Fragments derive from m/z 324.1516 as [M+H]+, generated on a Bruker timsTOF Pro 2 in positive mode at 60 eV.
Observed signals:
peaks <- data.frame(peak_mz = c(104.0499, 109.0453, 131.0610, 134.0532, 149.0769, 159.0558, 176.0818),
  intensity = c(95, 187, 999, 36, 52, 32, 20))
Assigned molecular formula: C19H18FN3O
2D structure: O=C(Cc1c[nH]c2ncccc12)NC1CCCc2ccc(F)cc21
Name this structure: N-[(1S)-7-fluoro-1,2,3,4-tetrahydronaphthalen-1-yl]-2-{1H-pyrrolo[2,3-b]pyridin-3-yl}acetamide
